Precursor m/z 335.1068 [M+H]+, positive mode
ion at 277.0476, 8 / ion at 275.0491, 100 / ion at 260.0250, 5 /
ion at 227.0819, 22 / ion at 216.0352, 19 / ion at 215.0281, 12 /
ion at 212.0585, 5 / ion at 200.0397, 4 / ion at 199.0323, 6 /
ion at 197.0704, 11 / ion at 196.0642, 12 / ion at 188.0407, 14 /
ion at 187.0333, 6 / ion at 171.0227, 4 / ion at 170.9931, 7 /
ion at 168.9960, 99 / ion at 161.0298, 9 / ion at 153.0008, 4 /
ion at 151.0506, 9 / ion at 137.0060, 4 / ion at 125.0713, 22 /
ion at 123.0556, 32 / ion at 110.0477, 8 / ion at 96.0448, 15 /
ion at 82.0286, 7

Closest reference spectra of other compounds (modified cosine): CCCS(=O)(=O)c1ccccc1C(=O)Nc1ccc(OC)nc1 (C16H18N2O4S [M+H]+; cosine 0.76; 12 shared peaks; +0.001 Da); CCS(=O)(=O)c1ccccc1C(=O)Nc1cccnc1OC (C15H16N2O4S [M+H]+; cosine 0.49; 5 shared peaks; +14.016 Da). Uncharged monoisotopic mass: 334.0987. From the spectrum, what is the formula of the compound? C16H18N2O4S. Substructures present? amide, sulfone, methoxy, benzene ring, pyridine. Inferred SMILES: COc1ccc(NC(=O)c2ccccc2S(=O)(=O)C(C)C)cn1. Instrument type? Bruker timsTOF Pro 2. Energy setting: 40 eV. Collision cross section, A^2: 175.6.
